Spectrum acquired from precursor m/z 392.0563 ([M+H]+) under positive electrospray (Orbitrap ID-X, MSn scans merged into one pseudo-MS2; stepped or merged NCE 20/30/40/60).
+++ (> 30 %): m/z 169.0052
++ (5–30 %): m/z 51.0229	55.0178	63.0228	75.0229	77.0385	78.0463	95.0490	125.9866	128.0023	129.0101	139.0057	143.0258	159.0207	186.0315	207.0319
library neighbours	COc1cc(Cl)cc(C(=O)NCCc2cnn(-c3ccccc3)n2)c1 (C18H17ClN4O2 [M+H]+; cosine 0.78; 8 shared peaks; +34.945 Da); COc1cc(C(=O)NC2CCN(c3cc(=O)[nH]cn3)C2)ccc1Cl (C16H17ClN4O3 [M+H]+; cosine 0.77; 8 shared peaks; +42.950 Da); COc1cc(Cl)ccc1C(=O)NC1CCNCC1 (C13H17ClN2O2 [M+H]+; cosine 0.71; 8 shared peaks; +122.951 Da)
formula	C18H15Cl2N3O3
diagnostic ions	77.0385 = phenyl
groups	amide; methoxy; benzene ring; aryl chloride
smiles	Clc1cccc(-c2noc(CCNC(=O)c3ccc(Cl)c(OC)c3)n2)c1
